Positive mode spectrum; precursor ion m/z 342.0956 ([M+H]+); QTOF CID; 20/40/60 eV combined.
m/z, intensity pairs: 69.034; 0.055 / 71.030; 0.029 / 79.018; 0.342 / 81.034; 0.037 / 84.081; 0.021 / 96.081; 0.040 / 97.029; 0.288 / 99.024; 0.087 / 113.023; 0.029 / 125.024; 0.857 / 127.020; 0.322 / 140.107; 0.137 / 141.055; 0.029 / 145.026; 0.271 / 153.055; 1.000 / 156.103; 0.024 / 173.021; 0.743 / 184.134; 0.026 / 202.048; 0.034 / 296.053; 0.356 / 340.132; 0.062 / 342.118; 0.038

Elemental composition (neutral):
C16H14F3NO4
SMILES:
CCOC(=O)c1ccc(CNC(=O)c2ccccc2C(F)(F)F)o1
